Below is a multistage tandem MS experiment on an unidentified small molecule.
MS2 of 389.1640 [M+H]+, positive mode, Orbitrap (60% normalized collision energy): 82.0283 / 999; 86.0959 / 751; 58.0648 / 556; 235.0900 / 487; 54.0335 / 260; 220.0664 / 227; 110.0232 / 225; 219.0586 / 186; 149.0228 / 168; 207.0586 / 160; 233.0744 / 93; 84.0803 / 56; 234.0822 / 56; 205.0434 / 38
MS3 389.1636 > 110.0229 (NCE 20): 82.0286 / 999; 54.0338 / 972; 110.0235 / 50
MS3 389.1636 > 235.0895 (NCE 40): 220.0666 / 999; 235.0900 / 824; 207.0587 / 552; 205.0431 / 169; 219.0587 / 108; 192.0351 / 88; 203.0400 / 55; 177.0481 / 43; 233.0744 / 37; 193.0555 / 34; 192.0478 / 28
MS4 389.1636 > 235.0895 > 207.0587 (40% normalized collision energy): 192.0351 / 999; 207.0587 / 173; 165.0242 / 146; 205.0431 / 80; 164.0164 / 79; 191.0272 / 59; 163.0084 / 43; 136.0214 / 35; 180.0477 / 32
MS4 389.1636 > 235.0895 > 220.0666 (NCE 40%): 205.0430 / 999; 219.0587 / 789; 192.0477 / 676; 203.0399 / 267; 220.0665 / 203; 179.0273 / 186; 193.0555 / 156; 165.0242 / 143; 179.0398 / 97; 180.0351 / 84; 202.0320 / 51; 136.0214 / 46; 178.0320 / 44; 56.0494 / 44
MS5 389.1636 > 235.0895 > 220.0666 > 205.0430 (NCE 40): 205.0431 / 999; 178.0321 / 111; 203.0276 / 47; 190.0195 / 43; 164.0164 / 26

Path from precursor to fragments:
C19H25N4O3S+ -(C14H21N3OS)-> C5H4NO2+
C19H25N4O3S+ -(C7H10N2O2)-> C12H15N2OS+ -(C2H4)-> C10H11N2OS+
C19H25N4O3S+ -(C7H10N2O2)-> C12H15N2OS+ -(CH3)-> C11H12N2OS+ -(CH3)-> C10H9N2OS+
formula: C19H24N4O3S
smiles: COc1ccc(C)c2sc(N(CCCN(C)C)C(=O)c3cc(C)no3)nc12
